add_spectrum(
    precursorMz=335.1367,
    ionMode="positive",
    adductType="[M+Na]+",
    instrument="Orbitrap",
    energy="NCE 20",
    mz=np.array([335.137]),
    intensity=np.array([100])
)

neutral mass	312.1474
candidate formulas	C18H20N2O3 (+0.3 ppm), C14H24F3O2P (+2.8 ppm), C12H26Cl2N4O (-2.8 ppm), C15H27ClF2S (-4.9 ppm); 18 CHNOPSFCl formulas within 5 ppm
formula	C18H20N2O3
